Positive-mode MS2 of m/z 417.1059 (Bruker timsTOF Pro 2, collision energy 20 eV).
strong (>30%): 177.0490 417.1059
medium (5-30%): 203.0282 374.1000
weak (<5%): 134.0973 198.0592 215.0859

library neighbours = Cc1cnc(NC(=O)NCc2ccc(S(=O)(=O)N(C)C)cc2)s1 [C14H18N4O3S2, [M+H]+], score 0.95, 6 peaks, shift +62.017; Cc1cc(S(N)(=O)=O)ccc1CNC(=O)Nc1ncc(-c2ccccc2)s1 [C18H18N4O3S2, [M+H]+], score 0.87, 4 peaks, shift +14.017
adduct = [M+H]+
candidate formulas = C19H20N4O3S2 (+2.3 ppm), C13H22F2N4O5S2 (-3.2 ppm), C15H26Cl2F4O2S (+4.7 ppm), C23H22ClFO2S (-6.4 ppm); 250 CHNOPSFCl formulas within 10 ppm
formula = C19H20N4O3S2
fragments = 203.0282 C10H7N2OS+, 177.0490 C9H9N2S+
smiles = CN(C)S(=O)(=O)c1ccc(CNC(=O)Nc2ncc(-c3ccccc3)s2)cc1
name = 1-{[4-(dimethylsulfamoyl)phenyl]methyl}-3-(5-phenyl-1,3-thiazol-2-yl)urea
